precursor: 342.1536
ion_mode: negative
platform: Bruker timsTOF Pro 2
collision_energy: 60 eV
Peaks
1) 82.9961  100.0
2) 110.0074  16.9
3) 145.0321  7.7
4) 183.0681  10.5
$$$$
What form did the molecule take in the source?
[M-H]-
What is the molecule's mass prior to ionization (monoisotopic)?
343.1606
Which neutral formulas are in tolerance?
C20H25NO2S (+0.8 ppm), C13H25N7S2 (-1.2 ppm), C12H29N3O4S2 (+2.7 ppm), C14H25ClF3N3O (-8.6 ppm), C16H21N7S (+8.6 ppm); 46 CHNOPSFCl formulas within 10 ppm
What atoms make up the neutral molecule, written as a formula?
C20H25NO2S
Output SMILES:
CCCc1ccc(C(NC(=O)C2CCOCC2)c2cccs2)cc1
